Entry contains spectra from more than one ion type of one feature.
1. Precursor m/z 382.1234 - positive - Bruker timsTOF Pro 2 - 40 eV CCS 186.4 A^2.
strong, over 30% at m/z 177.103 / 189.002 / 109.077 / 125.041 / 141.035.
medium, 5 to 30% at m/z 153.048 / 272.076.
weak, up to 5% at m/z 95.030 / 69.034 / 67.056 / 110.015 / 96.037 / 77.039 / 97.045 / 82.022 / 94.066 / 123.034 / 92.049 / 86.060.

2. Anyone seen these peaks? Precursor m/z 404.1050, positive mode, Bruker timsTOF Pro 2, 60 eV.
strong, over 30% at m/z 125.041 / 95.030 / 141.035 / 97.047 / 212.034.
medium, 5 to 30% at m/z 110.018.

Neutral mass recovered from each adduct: 381.1161 from 382.1234 as [M+H]+, 381.1158 from 404.1050 as [M+Na]+.
Formula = C17H20FN3O4S
Fragments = from the [M+H]+ precursor, 272.076 C12H15FNO3S+; 189.002 C7H6FO3S+; 125.041 C7H6FO+; 95.030 C6H4F+
Smiles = COc1ccc(S(=O)(=O)NC2(c3noc(C4CC4)n3)CCCC2)cc1F
